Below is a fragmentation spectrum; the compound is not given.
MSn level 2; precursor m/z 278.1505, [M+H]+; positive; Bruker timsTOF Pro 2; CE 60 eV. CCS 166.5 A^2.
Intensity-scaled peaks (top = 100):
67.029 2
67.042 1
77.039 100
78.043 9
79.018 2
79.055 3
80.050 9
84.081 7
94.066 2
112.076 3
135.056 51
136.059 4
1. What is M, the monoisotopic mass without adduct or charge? 277.1426
2. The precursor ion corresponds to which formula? C14H20N3O3+
3. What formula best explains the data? C14H19N3O3
4. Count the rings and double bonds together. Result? 7
5. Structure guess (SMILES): COC(=O)C1CCN(C(=O)c2cc(C3CC3)[nH]n2)CC1
